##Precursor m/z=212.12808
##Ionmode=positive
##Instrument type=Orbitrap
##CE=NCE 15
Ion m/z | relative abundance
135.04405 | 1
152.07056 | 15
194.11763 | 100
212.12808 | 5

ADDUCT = [M+H]+
FORMULA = C11H17NO3
CLASS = Benzenoids > Phenols > Benzenediols
SMILES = CC(C)NCC(O)c1ccc(O)c(O)c1
NAME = Isoproterenol
